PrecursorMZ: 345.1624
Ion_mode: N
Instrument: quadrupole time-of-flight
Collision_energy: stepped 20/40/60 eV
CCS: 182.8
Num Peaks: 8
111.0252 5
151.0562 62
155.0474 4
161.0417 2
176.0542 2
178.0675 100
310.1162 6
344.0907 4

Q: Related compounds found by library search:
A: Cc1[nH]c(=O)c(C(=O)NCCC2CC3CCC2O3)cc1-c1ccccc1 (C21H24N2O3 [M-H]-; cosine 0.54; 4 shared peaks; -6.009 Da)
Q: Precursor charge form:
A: [M-H]-
Q: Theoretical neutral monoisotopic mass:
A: 346.1693
Q: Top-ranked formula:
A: C19H23FN2O3
Q: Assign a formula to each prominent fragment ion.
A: 178.0675 C10H9FNO-, 151.0562 C9H8FO-
Q: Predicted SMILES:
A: Cc1c(CNC(=O)NC2CCOC(C3CC3)C2)oc2ccc(F)cc12
